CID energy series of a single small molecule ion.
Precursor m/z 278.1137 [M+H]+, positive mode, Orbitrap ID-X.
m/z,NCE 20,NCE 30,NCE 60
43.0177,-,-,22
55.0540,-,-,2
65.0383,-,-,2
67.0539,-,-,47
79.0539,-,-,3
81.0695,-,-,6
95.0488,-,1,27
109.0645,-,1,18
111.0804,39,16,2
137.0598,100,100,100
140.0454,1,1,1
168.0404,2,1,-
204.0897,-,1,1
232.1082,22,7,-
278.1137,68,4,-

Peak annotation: 232.1082 C12H14N3O2+, 137.0598 C8H9O2+, 111.0804 C7H11O+, 109.0645 C7H9O+, 95.0488 C6H7O+, 67.0539 C5H7+, 43.0177 C2H3O+
Molecular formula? C13H15N3O4
Assigned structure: Cc1oc(C)c(C(=O)Nc2cnn(CC(=O)O)c2)c1C
